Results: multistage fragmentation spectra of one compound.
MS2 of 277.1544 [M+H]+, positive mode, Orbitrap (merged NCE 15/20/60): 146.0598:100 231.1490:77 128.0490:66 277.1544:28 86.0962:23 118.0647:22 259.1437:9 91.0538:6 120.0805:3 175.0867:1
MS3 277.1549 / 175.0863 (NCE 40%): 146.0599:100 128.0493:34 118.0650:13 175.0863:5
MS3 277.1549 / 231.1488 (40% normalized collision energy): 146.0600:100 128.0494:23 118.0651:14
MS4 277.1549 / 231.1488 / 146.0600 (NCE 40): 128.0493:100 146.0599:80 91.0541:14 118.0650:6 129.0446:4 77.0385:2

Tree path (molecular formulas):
C15H21N2O3+, minus C5H10O2 gives C10H11N2O+
C15H21N2O3+, minus CH2O2 gives C14H19N2O+, minus C5H11N gives C9H8NO+
FORMULA: C15H20N2O3
NAME: (Indoline-1-carbonyl)-L-leucine
SMILES: CC(C)CC(NC(=O)N1CCc2ccccc21)C(=O)O
